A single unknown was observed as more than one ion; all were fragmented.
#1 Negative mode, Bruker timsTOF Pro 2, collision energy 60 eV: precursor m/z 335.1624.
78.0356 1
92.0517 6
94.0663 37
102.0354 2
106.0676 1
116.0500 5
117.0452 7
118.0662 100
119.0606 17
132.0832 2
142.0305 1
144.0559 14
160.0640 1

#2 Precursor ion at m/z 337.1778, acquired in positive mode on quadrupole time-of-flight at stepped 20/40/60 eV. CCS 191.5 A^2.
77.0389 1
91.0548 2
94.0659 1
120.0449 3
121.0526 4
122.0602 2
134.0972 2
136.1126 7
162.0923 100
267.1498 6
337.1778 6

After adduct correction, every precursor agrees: 336.1697 from 335.1624 as [M-H]-, 336.1705 from 337.1778 as [M+H]+.
Proposed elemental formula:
C18H20N6O
Assign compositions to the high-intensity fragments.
from the [M-H]- precursor, 144.0559 C8H6N3-; 119.0606 C7H7N2-; 118.0662 C8H8N-; 117.0452 C7H5N2-; 94.0663 C6H8N-
Annotation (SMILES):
Cc1cc(C(=O)Nc2ccc(Cc3nnn[nH]3)cc2)c(C)n1C1CC1
